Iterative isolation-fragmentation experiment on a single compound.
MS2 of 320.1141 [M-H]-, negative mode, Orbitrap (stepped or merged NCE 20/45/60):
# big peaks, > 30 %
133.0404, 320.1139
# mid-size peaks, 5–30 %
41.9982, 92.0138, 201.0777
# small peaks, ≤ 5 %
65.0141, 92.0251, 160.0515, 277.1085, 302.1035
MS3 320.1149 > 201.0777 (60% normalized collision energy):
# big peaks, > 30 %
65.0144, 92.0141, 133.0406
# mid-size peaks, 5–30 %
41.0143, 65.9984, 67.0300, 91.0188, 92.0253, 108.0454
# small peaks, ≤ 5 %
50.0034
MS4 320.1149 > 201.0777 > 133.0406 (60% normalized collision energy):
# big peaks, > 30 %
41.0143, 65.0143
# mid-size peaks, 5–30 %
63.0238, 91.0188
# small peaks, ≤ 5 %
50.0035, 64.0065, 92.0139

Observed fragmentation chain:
C17H14N5O2- -(C7H5NO)-> C10H9N4O- -(C3H4N2)-> C7H5N2O-
Deduce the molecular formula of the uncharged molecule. C17H15N5O2. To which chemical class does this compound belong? Benzenoids > Benzene and substituted derivatives > Benzoic acids and derivatives. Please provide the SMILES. NC(=O)c1ccccc1Nc1ccnc(Nc2cccc(O)c2)n1.
